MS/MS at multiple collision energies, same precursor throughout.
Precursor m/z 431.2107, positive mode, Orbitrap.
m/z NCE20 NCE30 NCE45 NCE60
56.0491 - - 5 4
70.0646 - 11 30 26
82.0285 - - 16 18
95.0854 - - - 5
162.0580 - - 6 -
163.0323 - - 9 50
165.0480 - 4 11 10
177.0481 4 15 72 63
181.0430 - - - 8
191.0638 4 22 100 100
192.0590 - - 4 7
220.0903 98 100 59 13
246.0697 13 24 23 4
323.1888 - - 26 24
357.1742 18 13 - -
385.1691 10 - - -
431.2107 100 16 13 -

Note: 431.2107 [C22H31N4O3S+] is the top peak at low CE, replaced by 191.0638 [C10H11N2S+] once the energy is high.
Determine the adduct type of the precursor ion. [M+H]+. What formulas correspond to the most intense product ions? 385.1691 C20H25N4O2S+; 357.1742 C19H25N4OS+; 246.0697 C12H12N3OS+; 220.0903 C11H14N3S+; 191.0638 C10H11N2S+; 177.0481 C9H9N2S+; 165.0480 C8H9N2S+; 163.0323 C8H7N2S+. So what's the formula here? C22H30N4O3S. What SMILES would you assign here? CCOC(=O)C1CCC(CNC(=O)N2CCCn3nc(-c4cccs4)cc3C2)CC1.
